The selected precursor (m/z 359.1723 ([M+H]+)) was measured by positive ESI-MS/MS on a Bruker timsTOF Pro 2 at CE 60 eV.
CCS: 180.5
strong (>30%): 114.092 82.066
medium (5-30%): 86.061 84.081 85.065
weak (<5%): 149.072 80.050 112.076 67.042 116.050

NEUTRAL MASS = 358.1641
PRECURSOR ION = C18H23N4O4+
FRAGMENTS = 114.092 C6H12NO+; 86.061 C4H8NO+; 85.065 C5H9O+; 84.081 C5H10N+; 82.066 C5H8N+
FORMULA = C18H22N4O4
RDBE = 10
GROUPS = amide, phenol, methoxy, tertiary amine, pyridine, pyrrolidine
SMILES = COC1CCN(Cc2nc(C(=O)N3CCc4ccnc(O)c4C3)co2)C1
